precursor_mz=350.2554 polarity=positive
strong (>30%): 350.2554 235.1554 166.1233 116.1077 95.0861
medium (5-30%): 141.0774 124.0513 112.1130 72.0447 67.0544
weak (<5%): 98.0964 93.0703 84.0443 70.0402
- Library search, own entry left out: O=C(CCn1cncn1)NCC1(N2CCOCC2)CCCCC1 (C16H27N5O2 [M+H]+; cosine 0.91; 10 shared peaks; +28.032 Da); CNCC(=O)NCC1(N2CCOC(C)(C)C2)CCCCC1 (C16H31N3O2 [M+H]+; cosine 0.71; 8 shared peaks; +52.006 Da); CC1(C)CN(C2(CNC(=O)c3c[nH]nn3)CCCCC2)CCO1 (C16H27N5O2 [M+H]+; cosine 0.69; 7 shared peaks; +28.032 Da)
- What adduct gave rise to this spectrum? [M+H]+
- Monoisotopic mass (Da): 349.2478
- Elemental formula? C18H31N5O2
- Functional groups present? amide; tertiary amine; morpholine
- Give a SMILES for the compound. CC1(C)CN(C2(CNC(=O)CCn3cncn3)CCCCC2)CCO1
- Instrument: Bruker timsTOF Pro 2
- Which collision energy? stepped 20/40/60 eV
- Collision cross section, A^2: 181.5
